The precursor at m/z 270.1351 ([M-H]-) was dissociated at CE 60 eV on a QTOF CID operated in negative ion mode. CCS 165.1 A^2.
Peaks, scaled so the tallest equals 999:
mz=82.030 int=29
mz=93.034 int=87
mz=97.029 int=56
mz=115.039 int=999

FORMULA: C13H21NO5
FRAGMENTS: 115.039 C5H7O3-, 97.029 C5H5O2-, 93.034 C6H5O-
SMILES: CC(C)C1CN(C(=O)C2CCC(C(=O)O)O2)CCO1
